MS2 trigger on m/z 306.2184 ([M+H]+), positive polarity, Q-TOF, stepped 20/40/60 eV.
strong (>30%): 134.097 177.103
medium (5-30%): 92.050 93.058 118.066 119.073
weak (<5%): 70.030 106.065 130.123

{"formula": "C17H27N3O2", "smiles": "CCCC1CN(C(=O)NC(c2ccccn2)C(C)C)CCO1"}
